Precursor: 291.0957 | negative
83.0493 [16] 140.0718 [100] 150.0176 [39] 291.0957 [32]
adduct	[M-H]-
neutral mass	292.1035
formula	C12H15F3N2O3
fragments	150.0176 C5H3F3NO-; 140.0718 C7H10NO2-; 83.0493 C5H7O-
name	N-{[1-(hydroxymethyl)cyclobutyl]methyl}-3-methyl-5-(trifluoromethyl)-1,2-oxazole-4-carboxamide
smiles	Cc1noc(C(F)(F)F)c1C(=O)NCC1(CO)CCC1
instrument	Bruker timsTOF Pro 2
collision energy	20 eV
ccs	167.4
